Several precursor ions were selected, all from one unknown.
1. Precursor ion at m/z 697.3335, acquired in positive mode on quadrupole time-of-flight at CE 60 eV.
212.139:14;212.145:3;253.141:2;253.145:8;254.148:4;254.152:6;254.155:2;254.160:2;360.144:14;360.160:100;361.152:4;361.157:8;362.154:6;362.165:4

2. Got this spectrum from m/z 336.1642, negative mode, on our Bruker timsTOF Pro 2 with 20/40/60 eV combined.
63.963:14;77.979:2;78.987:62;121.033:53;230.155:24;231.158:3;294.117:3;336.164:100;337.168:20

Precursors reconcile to 337.1721 from 697.3335 as [2M+Na]+, 337.1715 from 336.1642 as [M-H]-.
{"formula": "C18H27NO3S", "fragments": "from the [M-H]- precursor, 230.155 C15H20NO-, 121.033 C4H9O2S-, 78.987 CH3O2S-, 63.963 O2S-", "smiles": "CC(C)S(=O)(=O)CC(=O)NC1CCCCC1Cc1ccccc1"}
